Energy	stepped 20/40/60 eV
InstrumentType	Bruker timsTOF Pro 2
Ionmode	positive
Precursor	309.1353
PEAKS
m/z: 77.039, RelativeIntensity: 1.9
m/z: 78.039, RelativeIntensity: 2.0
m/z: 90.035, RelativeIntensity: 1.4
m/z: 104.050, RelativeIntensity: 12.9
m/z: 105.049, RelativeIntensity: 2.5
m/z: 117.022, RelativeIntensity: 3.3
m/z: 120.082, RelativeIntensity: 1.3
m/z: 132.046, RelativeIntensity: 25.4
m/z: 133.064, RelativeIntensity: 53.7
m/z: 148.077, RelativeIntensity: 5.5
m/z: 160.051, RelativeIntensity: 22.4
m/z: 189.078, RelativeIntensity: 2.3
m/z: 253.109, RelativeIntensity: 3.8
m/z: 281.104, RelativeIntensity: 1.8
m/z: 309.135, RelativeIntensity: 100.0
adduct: [M+H]+
formula: C17H16N4O2
precursor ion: C17H17N4O2+
fragments: 160.051 C8H6N3O+; 148.077 C9H10NO+; 133.064 C9H9O+; 132.046 C8H6NO+; 104.050 C7H6N+
smiles: Cc1ccc2c(c1)OCCN2C(=O)c1ccc2c(c1)nnn2C
